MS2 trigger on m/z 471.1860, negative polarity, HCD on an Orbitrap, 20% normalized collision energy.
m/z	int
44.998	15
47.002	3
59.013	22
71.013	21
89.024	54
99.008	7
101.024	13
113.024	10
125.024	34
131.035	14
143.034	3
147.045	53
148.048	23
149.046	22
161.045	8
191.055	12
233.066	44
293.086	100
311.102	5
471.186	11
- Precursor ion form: [M-H]-
- Computed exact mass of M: 472.1945
- Which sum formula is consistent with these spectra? C22H32O11
- Note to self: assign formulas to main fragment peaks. 293.086 C11H17O9-, 147.045 C9H7O2-, 89.024 C3H5O3-
- Diagnostic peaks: 113.024 = hexuronic-acid or hexose ring fragment, 59.013 = acetate or sugar cross-ring ion
- Inferred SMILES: Oc1ccc(OC2OC(COC3OCC(O)(CO)C3O)C(O)C(O)C2O)cc1CC=C(C)C
